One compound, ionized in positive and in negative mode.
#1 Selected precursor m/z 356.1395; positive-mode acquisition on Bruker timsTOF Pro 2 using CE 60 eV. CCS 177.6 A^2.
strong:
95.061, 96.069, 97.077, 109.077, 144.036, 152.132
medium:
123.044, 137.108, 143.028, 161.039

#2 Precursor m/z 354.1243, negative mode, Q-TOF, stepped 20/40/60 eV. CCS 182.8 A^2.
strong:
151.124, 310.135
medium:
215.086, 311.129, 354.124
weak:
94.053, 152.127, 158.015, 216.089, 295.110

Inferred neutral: 355.1322 from 356.1395 as [M+H]+, 355.1316 from 354.1243 as [M-H]-
FORMULA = C14H21N5O4S
FRAGMENTS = from the [M+H]+ precursor, 152.132 C9H16N2+, 109.077 C6H9N2+, 97.077 C5H9N2+, 96.069 C5H8N2+, 95.061 C5H7N2+
SMILES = Cc1nn(CC(C)C)c(C)c1S(=O)(=O)Nc1cnn(C)c1C(=O)O
